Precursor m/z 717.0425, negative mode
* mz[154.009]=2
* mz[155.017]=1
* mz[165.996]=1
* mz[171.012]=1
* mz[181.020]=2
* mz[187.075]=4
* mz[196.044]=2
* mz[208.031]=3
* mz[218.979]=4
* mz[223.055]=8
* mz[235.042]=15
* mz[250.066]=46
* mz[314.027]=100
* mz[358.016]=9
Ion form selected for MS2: [2M-H]-
So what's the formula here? C12H13N3O6S2
From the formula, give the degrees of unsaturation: 8
2D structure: Cn1ncc(NS(=O)(=O)c2ccc(S(C)(=O)=O)cc2)c1C(=O)O
Instrument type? Bruker timsTOF Pro 2
Energy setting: 60 eV
Collision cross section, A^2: 235.3
